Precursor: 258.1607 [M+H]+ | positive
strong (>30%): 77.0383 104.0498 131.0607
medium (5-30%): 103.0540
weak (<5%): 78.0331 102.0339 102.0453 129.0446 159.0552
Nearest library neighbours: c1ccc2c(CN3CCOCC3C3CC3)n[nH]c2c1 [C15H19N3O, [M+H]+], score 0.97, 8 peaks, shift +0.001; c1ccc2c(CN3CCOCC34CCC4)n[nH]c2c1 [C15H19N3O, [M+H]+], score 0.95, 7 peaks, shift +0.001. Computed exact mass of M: 257.1528. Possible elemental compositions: C7H21ClFN7 (+1.3 ppm), C15H19N3O (+2.4 ppm), C13H24NO2P (-4.1 ppm); 8 CHNOPSFCl formulas within 10 ppm. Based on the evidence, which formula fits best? C15H19N3O. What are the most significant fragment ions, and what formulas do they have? 131.0607 C8H7N2+; 77.0383 C6H5+. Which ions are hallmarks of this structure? 77.0383 = phenyl. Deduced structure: C1CCCCC1NC(=O)Cc1n[nH]c2ccccc12. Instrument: Bruker timsTOF Pro 2. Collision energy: 60 eV. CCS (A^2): 165.5.
